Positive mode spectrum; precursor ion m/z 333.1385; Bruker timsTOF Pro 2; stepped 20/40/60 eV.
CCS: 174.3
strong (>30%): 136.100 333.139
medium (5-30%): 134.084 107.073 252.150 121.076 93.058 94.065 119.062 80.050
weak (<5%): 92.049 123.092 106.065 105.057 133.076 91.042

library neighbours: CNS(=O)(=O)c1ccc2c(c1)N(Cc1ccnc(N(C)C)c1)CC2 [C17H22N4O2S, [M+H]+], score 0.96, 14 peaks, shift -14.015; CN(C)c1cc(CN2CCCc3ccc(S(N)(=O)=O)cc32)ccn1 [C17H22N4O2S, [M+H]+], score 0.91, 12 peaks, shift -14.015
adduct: [M+H]+
formula: C16H20N4O2S
fragments: 252.150 C16H18N3+; 136.100 C8H12N2+; 134.084 C8H10N2+
rdbe: 9
groups: aniline nitrogen; sulfonamide; benzene ring; pyridine
smiles: CN(C)c1cc(CN2CCc3ccc(S(N)(=O)=O)cc32)ccn1
